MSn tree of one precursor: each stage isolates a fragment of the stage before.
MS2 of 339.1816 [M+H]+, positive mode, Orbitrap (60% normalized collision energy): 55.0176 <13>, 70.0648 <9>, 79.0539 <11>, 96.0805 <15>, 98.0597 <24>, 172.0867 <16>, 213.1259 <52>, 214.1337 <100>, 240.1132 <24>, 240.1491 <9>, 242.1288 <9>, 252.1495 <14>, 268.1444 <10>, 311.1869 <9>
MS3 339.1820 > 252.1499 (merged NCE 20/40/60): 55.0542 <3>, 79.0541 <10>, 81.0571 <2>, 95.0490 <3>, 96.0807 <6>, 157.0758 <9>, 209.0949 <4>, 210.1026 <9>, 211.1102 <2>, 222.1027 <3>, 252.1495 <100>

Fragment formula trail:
C19H23N4O2+ -(C3H5NO2)-> C16H18N3+
Provide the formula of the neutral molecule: C19H22N4O2
Structure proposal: O=C1CCCC(C(=O)Nc2ccc(-c3ncc4n3CCCC4)cc2)N1
